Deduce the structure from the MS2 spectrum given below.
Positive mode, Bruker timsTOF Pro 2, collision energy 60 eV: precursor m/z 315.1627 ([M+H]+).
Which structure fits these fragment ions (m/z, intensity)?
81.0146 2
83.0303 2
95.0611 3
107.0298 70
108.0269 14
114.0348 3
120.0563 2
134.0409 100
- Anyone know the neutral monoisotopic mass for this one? 314.1543
- Calculated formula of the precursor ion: C17H20FN4O+
- Dominant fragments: 134.0409 C8H5FN+; 107.0298 C7H4F+
- Determine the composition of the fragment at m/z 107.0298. C7H4F+
- what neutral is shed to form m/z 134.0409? C9H15N3O
- MolecularFormula: C17H19FN4O
- Unsaturation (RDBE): 10
- Functional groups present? tertiary amine, nitrile, benzene ring, morpholine, pyrazole, aryl fluoride
- Structure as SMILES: CCn1cc(C2CN(Cc3ccc(F)c(C#N)c3)CCO2)cn1
